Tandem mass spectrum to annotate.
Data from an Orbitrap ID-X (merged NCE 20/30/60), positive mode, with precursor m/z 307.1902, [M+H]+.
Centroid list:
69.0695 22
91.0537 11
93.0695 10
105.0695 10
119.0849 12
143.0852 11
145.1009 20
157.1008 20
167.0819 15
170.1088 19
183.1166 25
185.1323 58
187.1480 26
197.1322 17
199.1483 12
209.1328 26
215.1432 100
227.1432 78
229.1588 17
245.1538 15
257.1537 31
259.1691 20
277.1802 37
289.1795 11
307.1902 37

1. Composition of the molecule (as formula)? C18H26O4
2. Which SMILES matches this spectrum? COC(=O)CCC1(C)C(C)=CC(=O)C23COCC2CCCC13
